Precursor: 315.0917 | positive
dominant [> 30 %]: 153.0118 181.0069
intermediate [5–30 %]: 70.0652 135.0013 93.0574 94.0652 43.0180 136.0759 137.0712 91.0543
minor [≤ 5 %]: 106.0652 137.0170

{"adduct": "[M+H]+", "neutral_mass": "314.0837", "formula": "C15H14N4O2S", "smiles": "Cc1cc(C2CCCN2C(=O)c2nc3cccnc3s2)no1", "instrument": "Orbitrap ID-X", "collision_energy": "NCE 60%"}
